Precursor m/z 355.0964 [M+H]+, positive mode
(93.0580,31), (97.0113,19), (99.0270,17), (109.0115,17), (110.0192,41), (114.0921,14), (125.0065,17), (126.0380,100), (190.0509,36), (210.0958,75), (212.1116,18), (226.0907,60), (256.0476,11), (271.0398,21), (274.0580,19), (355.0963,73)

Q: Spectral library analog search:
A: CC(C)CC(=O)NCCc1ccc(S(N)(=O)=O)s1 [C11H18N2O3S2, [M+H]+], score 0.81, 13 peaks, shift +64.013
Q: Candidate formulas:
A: C13H20F2N2O3S2 (+2.2 ppm), C16H20ClN2O3P (-2.5 ppm), C17H16F2O6 (-6.7 ppm), C15H16ClF5N2 (-8.7 ppm); 128 CHNOPSFCl formulas within 10 ppm
Q: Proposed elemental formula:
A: C13H20F2N2O3S2
Q: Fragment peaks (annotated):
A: 274.0580 C11H16NO3S2+, 271.0398 C8H13F2N2O2S2+, 114.0921 C6H12NO+
Q: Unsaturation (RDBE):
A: 4
Q: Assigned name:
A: N-(2-{5-[(2,2-difluoroethyl)sulfamoyl]thiophen-2-yl}ethyl)-2,2-dimethylpropanamide
Q: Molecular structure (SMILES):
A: CC(C)(C)C(=O)NCCc1ccc(S(=O)(=O)NCC(F)F)s1
Q: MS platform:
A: Bruker timsTOF Pro 2
Q: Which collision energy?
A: 20/40/60 eV combined
Q: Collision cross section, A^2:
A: 177.8
